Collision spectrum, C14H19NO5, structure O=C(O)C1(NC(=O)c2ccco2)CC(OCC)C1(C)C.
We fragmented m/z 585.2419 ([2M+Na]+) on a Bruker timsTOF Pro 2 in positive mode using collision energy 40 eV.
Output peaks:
large (30-100%): 304.1164 [C14H19NNaO5+]
medium (5-30%): 135.0056,164.1051 [C8H15NNaO+],192.0996 [C9H15NNaO2+]
Collision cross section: 242.8
